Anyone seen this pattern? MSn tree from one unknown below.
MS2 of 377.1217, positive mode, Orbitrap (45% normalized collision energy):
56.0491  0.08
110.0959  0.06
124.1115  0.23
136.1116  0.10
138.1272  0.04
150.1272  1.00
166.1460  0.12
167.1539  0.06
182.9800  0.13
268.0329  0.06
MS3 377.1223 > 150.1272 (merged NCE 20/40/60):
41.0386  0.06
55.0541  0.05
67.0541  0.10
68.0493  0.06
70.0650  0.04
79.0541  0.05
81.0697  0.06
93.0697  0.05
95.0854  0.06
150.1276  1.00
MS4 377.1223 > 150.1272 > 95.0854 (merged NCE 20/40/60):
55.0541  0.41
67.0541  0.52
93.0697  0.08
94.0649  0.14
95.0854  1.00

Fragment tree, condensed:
C19H26BrN2O+ -(C9H10BrNO)-> C10H16N+ -(C3H5N)-> C7H11+
Adduct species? [M+H]+
Proposed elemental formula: C19H25BrN2O
Tentative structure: O=C(CCc1ccccc1Br)N1CC(N2CC3CCCC3C2)C1
